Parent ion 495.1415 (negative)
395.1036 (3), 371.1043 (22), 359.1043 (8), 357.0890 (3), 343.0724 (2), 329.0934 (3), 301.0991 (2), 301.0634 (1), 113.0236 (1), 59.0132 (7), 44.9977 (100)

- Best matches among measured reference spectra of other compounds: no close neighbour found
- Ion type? [M+HCOO]-
- What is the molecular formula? C23H27ClO7
- Ontology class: Organooxygen compounds / Carbohydrates and carbohydrate conjugates
- Identify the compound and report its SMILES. OCC1OC(c2ccc(Cl)c(Cc3ccc(OC4CCOC4)cc3)c2)C(O)C(O)C1O
- Can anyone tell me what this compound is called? Empagliflozin
- Instrument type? Orbitrap ID-X
- Energy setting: NCE 30%
